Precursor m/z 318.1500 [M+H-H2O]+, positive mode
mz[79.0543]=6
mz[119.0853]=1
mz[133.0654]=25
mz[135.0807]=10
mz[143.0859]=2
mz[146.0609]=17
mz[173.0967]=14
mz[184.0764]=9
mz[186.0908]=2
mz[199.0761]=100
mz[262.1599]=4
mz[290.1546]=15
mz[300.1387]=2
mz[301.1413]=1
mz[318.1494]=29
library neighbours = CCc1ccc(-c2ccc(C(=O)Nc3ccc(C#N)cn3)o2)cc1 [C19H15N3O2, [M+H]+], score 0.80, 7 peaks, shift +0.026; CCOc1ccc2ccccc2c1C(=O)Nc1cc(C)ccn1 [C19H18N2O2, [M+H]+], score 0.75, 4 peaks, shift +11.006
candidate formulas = C10H24ClF2N5O3 (-0.9 ppm), C21H21NO3 (+3.4 ppm), C19H18FN5 (-4.0 ppm), C8H24Cl2FN9 (+5.1 ppm); 42 CHNOPSFCl formulas within 10 ppm
formula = C21H21NO3
precursor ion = C21H20NO2+
fragments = 199.0761 C13H11O2+; 146.0609 C9H8NO+; 133.0654 C9H9O+
smiles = CCc1ccc(-c2ccc(C(=O)Nc3cc(CO)ccc3C)o2)cc1
instrument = Bruker timsTOF Pro 2
collision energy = 20 eV
ccs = 182.3
